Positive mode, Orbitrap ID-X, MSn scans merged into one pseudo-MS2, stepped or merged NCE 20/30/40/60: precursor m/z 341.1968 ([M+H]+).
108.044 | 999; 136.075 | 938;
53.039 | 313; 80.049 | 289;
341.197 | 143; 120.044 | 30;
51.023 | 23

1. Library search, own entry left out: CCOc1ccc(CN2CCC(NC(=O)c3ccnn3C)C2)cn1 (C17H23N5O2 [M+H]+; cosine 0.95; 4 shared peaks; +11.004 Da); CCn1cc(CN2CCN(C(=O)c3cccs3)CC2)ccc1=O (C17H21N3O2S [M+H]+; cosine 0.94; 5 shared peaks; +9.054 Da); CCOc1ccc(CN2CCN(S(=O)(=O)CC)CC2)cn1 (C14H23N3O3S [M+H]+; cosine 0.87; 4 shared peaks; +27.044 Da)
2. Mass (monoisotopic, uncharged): 340.1899
3. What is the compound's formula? C19H24N4O2
4. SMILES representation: CCOc1ccc(CN2CCN(C(=O)Cc3cccnc3)CC2)cn1
5. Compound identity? 1-{4-[(6-ETHOXYPYRIDIN-3-YL)METHYL]PIPERAZIN-1-YL}-2-(PYRIDIN-3-YL)ETHAN-1-ONE
